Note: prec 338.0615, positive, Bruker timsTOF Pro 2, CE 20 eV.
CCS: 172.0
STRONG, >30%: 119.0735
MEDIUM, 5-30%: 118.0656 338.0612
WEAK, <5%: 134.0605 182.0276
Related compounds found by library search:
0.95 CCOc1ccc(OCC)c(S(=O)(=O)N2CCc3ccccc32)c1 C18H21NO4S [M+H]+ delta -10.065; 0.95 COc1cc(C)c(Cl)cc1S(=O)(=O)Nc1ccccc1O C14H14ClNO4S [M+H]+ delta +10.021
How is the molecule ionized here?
[M+H]+
exact_mass_neutral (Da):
337.0539
Candidate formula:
C16H16ClNO3S
For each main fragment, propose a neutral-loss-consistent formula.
182.0276 C8H8NO2S+; 119.0735 C8H9N+; 118.0656 C8H8N+
Structural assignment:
CCOc1ccc(Cl)cc1S(=O)(=O)N1CCc2ccccc21
